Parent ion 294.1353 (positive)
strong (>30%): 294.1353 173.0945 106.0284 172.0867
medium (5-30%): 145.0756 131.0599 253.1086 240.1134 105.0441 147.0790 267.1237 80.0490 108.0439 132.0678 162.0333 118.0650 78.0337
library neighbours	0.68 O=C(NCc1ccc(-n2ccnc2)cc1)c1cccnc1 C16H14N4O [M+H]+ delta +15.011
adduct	[M+H]+
formula	C16H15N5O
smiles	Cc1nccn1-c1ccc(CNC(=O)c2cccnc2)cn1
instrument	Orbitrap ID-X
collision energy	45% (normalized)
